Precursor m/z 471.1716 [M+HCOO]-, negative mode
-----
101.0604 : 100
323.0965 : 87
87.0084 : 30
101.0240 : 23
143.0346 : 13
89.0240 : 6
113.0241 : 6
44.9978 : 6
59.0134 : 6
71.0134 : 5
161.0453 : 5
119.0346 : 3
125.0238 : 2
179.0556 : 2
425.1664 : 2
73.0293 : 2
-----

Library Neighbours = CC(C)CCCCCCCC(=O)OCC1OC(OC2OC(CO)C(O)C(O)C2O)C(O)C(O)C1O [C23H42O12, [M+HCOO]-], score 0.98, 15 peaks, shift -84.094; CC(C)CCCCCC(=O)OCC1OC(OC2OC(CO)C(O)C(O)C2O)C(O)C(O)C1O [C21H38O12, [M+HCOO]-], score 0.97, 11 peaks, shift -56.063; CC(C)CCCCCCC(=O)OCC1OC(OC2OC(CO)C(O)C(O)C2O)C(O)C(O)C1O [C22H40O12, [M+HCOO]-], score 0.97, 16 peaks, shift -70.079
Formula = C17H30O12
Instrument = Orbitrap ID-X
Collision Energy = 30% (normalized)
